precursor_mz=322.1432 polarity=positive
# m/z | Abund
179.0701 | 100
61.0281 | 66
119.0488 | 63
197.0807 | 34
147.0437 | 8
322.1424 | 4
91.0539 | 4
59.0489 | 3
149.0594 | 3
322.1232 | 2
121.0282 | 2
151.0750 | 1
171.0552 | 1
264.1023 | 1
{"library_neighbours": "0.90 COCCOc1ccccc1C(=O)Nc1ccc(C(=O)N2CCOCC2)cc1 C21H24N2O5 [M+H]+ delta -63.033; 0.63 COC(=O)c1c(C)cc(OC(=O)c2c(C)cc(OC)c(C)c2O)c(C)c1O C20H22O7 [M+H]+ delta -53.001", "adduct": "[M+H]+", "candidate_formulas": "C20H19NO3 (-1.8 ppm), C11H21FN5O3P (-2.1 ppm), C15H22F3NOS (-4.7 ppm); 21 CHNOPSFCl formulas within 5 ppm", "formula": "C20H19NO3", "precursor_ion": "C20H20NO3+", "smiles": "COCCOc1ccccc1C(=O)Nc1cccc2ccccc12", "name": "2-(2-methoxyethoxy)-N-(1-naphthyl)benzamide", "instrument": "Orbitrap ID-X", "collision_energy": "NCE 20"}
